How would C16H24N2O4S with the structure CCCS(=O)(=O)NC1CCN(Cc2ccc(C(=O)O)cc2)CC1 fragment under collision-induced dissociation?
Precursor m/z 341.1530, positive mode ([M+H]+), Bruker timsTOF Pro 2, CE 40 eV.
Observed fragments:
**dominant (over 30%)** 135.045 [C8H7O2+]
**intermediate (5 to 30%)** 218.118 [C13H16NO2+] 107.050 [C7H7O+]
